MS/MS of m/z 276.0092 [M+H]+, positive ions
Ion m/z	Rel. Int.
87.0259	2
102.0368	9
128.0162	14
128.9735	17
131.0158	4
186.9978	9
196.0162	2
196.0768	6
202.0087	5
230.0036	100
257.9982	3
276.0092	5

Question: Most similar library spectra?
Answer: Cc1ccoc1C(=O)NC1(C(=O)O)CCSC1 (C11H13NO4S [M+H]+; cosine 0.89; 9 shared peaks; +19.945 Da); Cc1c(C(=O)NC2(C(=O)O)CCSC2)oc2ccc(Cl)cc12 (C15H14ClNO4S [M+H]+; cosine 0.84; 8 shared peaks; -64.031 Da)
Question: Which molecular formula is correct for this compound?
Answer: C10H10ClNO4S
Question: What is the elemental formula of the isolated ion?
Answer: C10H11ClNO4S+
Question: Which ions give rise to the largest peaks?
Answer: 230.0036 C9H9ClNO2S+; 202.0087 C8H9ClNOS+; 131.0158 C5H7O2S+; 128.9735 C5H2ClO2+; 128.0162 C5H6NOS+; 102.0368 C4H8NS+
Question: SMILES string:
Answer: O=C(NC1(C(=O)O)CCSC1)c1ccc(Cl)o1
Question: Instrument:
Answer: Orbitrap ID-X
Question: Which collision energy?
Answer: NCE 20%
